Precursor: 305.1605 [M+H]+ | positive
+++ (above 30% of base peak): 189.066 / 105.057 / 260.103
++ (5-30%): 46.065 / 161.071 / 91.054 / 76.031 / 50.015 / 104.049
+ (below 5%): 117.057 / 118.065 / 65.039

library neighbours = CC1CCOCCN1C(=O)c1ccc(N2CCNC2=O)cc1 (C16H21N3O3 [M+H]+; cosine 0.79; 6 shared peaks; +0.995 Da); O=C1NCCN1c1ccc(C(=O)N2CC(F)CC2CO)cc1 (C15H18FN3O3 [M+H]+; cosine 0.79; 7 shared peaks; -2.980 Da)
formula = C15H20N4O3
fragments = 260.103 C13H14N3O3+, 189.066 C10H9N2O2+, 161.071 C9H9N2O+, 105.057 C7H7N+, 46.065 C2H8N+
neutral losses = C2H7N (dimethylamine or ethylamine) to 260.103
smiles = CC(NC(=O)c1ccc(N2CCNC2=O)cc1)C(=O)N(C)C
instrument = Orbitrap ID-X, MSn scans merged into one pseudo-MS2
collision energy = stepped or merged NCE 15/20/40/60
